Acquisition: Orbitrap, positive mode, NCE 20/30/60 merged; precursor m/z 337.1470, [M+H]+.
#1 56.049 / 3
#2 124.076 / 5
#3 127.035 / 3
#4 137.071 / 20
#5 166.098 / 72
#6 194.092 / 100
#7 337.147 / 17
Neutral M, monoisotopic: 336.1398. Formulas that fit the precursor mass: C16H18F2N4O2 (-0.2 ppm), C18H22ClFN2O (-2.2 ppm), C15H25FO5S (-2.8 ppm), C10H24Cl2F2N6 (-3.1 ppm); 29 CHNOPSFCl formulas within 5 ppm. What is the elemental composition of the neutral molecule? C16H18F2N4O2.
